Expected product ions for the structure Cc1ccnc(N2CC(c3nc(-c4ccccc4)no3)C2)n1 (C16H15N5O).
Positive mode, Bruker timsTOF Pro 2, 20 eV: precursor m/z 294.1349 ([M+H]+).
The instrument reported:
• 122.072   100
• 148.087   3
• 173.071   12
• 176.082   5
• 294.135   38
